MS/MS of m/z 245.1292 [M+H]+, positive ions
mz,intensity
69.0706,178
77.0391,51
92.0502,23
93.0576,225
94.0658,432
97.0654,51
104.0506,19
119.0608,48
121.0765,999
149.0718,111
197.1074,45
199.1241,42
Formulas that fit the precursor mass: C14H16N2O2 (+3.1 ppm), C13H21ClO2 (-4.4 ppm), C11H20ClF3 (+5.6 ppm), C9H17ClN6 (+6.6 ppm), C9H16F4N2O (+8.4 ppm); 12 CHNOPSFCl formulas within 10 ppm. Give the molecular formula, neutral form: C14H16N2O2. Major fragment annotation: 121.0765 C7H9N2+, 94.0658 C6H8N+, 93.0576 C6H7N+. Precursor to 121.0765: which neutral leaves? C7H8O2. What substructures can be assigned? amide; lactam; benzene ring. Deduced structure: O=C1CN(C(=O)C2CCCC2)c2ccccc2N1. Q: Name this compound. 4-cyclopentanecarbonyl-1,2,3,4-tetrahydroquinoxalin-2-one. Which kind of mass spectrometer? Bruker timsTOF Pro 2. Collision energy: 40 eV. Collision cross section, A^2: 154.7.
